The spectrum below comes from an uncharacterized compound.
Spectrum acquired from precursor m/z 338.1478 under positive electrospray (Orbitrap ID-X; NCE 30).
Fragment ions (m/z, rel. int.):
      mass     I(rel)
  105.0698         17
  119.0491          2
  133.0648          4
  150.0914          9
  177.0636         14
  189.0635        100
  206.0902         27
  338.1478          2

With [M+H]+ as the ion type, we get M = 338.1478 - 1.0073 = 337.1405.
24 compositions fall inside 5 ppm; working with C17H18F3N3O (+1.0 ppm; RDBE 9).
MS2 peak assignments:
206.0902 C8H11F3N3+, loss of C9H8O
189.0635 C8H8F3N2+, loss of C9H11NO
177.0636 C7H8F3N2+, loss of C10H11NO
150.0914 C9H12NO+, loss of C8H7F3N2
133.0648 C9H9O+, loss of C8H10F3N3
105.0698 C8H9+, loss of C9H10F3N3O
Fragment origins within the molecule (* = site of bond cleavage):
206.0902 *NCCc1nc(C)cc(C(F)(F)F)n1
189.0635 *CCc1nc(C)cc(C(F)(F)F)n1
177.0636 *Cc1nc(C)cc(C(F)(F)F)n1
150.0914 *NC(=O)CCc1ccccc1
All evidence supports C17H18F3N3O with the connectivity Cc1cc(C(F)(F)F)nc(CCNC(=O)CCc2ccccc2)n1.
